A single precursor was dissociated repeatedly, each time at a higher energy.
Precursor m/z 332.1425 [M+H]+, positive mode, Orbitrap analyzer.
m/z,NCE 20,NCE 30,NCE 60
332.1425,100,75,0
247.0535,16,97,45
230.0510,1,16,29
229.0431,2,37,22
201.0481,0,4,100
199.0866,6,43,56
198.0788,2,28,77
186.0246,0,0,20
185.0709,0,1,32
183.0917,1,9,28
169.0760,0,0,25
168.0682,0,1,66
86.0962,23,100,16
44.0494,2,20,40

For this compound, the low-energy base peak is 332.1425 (C17H22N3O2S+) and the high-energy base peak is 201.0481 (C11H9N2S+).
1. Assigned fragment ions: 247.0535 C12H11N2O2S+, 230.0510 C12H10N2OS+, 229.0431 C12H9N2OS+, 201.0481 C11H9N2S+, 186.0246 C10H6N2S+, 183.0917 C12H11N2+, 169.0760 C11H9N2+, 168.0682 C11H8N2+
2. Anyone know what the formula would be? C17H21N3O2S
3. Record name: 2-BUTYL-4-(4-METHYLPHENYL)-3,4-DIHYDRO-2H-PYRIDO[2,3-E][1,2,4]THIADIAZINE 1,1-DIOXIDE
4. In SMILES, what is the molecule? CCCCN1CN(c2ccc(C)cc2)c2ncccc2S1(=O)=O
